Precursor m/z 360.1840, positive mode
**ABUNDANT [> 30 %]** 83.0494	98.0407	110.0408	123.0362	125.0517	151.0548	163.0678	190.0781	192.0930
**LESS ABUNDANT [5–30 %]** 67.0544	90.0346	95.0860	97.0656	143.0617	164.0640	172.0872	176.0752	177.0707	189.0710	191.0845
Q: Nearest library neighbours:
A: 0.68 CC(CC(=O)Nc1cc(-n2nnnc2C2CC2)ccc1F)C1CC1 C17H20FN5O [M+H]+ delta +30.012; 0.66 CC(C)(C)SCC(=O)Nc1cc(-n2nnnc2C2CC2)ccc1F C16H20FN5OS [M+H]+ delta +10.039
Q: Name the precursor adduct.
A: [M+H]+
Q: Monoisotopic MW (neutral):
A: 359.1758
Q: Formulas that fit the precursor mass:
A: C17H29NO5S (+0.2 ppm), C18H22FN5O2 (+2.7 ppm), C10H26FN7O4S (+4.5 ppm); 51 CHNOPSFCl formulas within 10 ppm
Q: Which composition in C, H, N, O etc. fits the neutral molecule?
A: C18H22FN5O2
Q: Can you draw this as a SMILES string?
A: CC(C(=O)Nc1cc(-n2nnnc2C2CC2)ccc1F)C1CCOCC1
Q: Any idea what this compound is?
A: N-[5-(5-cyclopropyl-1H-1,2,3,4-tetrazol-1-yl)-2-fluorophenyl]-2-(oxan-4-yl)propanamide
Q: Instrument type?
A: Bruker timsTOF Pro 2
Q: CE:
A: 60 eV
Q: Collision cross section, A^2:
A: 192.3
